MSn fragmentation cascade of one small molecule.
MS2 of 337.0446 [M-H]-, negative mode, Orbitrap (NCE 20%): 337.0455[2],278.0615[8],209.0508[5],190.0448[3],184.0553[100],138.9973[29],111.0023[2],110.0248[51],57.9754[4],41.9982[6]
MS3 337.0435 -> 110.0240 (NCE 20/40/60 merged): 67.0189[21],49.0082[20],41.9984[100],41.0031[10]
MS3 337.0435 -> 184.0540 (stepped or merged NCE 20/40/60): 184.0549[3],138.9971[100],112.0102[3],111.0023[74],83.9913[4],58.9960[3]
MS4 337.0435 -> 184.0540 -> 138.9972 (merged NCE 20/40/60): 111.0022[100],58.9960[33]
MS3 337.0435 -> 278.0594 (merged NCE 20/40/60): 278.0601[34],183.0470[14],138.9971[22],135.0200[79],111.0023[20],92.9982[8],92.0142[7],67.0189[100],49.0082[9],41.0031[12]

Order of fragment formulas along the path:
C13H13N4O3S2- -(C8H9N3OS2)-> C5H4NO2-
C13H13N4O3S2- -(C6H3NO2S)-> C7H10N3OS- -(C2H7N)-> C5H3N2OS-
C13H13N4O3S2- -(CHNS)-> C12H12N3O3S-
{"formula": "C13H14N4O3S2", "smiles": "Cc1nc(NC(=S)NC(=O)c2ccco2)sc1C(=O)N(C)C"}
